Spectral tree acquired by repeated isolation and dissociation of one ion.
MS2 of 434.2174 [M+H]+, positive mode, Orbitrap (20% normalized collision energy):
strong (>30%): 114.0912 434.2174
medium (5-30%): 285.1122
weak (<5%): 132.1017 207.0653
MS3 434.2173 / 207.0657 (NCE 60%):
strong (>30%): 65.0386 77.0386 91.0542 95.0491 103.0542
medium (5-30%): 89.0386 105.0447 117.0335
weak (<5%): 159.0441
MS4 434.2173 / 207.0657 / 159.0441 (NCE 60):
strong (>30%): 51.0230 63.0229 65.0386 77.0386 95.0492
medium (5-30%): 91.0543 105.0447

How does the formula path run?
C23H32NO7+, minus C12H21NO3 gives C11H11O4+, minus CH4O2 gives C10H7O2+
Elemental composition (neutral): C23H31NO7. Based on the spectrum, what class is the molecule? Isobenzofuranones. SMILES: COc1c(C)c2c(c(O)c1CC=C(C)CCC(=O)OCCN1CCOCC1)C(=O)OC2. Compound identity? mycophenolate mofetil.
